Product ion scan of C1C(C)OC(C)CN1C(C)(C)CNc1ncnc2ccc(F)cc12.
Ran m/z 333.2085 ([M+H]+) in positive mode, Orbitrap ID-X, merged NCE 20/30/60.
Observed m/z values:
n,m/z,I(rel),Annotation
1,218.109,100,C12H13FN3+
2,55.054,29,C4H7+
3,333.208,24,C18H26FN4O+
4,170.154,12,C10H20NO+
5,164.062,9,C8H7FN3+
6,177.082,5,
7,176.062,3,C9H7FN3+
8,116.107,3,C6H14NO+
9,72.080,3,C4H10N+
10,98.096,2,C6H12N+
11,163.067,2,
12,147.035,2,C8H4FN2+
